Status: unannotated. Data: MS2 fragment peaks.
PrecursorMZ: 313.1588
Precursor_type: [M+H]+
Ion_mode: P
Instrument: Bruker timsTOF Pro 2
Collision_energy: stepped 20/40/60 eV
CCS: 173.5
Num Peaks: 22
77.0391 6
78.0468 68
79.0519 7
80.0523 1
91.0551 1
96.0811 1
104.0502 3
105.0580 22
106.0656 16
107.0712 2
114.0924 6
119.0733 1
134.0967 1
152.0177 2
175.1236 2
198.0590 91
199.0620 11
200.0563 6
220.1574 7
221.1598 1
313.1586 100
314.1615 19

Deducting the [M+H]+ adduct from the precursor gives 313.1588 - 1.0073 = 312.1515 Da.
Of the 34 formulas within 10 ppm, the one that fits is C15H24N2O3S (+2.4 ppm, RDBE 5).
Formulas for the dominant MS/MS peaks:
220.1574 C13H20N2O+, loss of C2H5O2S
198.0590 C9H12NO2S+, loss of C6H13NO
114.0924 C6H12NO+, loss of C9H13NO2S
106.0656 C7H8N+, loss of C8H17NO3S
105.0580 C7H7N+, loss of C8H18NO3S
78.0468 C6H6+, loss of C9H19N2O3S
77.0391 C6H5+, loss of C9H20N2O3S; phenyl
Assigned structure CCS(=O)(=O)Nc1cccc(CN2CC(C)OC(C)C2)c1; molecular formula C15H24N2O3S.
